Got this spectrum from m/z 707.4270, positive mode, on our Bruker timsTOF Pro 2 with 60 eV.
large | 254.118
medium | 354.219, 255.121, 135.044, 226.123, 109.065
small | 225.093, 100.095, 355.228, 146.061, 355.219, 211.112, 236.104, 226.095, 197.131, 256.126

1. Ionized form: [2M+H]+
2. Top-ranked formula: C21H27N3O2
3. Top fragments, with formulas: 354.219 C21H28N3O2+, 254.118 C16H16NO2+, 226.123 C15H16NO+, 135.044 C8H7O2+, 109.065 C7H9O+
4. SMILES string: CN1CCN(Cc2ccc(CNC(=O)c3occ4c3CCC4)cc2)CC1
